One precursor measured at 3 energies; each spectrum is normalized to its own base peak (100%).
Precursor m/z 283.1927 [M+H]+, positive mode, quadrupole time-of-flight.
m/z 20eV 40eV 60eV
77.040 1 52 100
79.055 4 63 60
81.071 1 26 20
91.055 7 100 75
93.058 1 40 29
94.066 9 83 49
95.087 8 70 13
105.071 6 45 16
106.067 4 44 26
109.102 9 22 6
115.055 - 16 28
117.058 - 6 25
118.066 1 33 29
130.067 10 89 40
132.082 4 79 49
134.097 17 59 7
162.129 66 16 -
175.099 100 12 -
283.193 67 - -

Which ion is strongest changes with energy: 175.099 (C9H11N4+) at the low end, 77.040 (C6H5+) at the high end.
Fragment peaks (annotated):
175.099 C9H11N4+; 109.102 C8H13+; 105.071 C8H9+; 95.087 C7H11+; 94.066 C6H8N+; 93.058 C6H7N+; 91.055 C7H7+; 81.071 C6H9+
Top-ranked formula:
C17H22N4
Translate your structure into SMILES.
c1ccc(-n2cc(CNC3CCC4(CC3)CC4)nn2)cc1
